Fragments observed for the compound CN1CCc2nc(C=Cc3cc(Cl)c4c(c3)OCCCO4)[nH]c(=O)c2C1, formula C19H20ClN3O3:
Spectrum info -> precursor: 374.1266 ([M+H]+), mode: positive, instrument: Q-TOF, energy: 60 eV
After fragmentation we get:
[
68.049  54 <C4H6N+>
96.045  100
132.044  52 <C8H6NO+>
150.011  58
166.006  39
178.006  88
180.022  48
197.071  29
208.016  35
236.047  34
261.044  43 <C13H10ClN2O2+>
331.085  55 <C17H16ClN2O3+>
]
